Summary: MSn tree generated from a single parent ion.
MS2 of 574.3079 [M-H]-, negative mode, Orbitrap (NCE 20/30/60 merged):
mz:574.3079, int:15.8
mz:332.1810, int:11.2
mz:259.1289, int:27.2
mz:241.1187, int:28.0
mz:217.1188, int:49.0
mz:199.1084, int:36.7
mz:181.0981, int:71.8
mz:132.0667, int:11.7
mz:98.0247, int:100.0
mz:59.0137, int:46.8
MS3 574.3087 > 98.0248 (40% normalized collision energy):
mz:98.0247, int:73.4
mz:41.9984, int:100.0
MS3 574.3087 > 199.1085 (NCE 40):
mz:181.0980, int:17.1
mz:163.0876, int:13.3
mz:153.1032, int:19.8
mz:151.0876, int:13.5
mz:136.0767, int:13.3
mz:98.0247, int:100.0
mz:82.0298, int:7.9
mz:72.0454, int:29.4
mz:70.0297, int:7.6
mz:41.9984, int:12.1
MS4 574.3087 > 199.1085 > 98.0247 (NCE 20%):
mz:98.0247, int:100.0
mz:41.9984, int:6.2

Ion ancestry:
C25H44N5O10- -(C21H40N4O8)-> C4H4NO2-
C25H44N5O10- -(C16H29N3O7)-> C9H15N2O3- -(C5H11NO)-> C4H4NO2-
formula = C25H45N5O10
class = Fatty Acyls / Fatty amides
smiles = CC(=O)N(O)CCCCCNC(=O)CCC(=O)N(O)CCCCCNC(=O)CCC(=O)N(O)CCCCC(=O)O
name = MFO-1
